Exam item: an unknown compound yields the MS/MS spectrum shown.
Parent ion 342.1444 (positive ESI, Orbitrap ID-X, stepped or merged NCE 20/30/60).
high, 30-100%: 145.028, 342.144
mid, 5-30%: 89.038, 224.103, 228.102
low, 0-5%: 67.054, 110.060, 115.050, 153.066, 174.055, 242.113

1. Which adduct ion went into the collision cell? [M+H]+
2. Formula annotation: C18H19N3O4
3. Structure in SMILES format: CN1C(=O)CN(C2CCN(C(=O)c3cc4ccccc4o3)CC2)C1=O
